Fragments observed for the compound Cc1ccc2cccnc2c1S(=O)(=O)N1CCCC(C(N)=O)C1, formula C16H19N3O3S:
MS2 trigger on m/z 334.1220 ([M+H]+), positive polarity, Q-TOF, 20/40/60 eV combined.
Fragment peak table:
Peak m/z,Height,label
115.055,16,
116.051,8,
141.058,16,
142.066,100,C10H8N+
158.061,10,
206.028,25,C10H8NO2S+
317.096,7,C16H17N2O3S+
334.123,86,C16H20N3O3S+
CCS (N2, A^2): 167.9
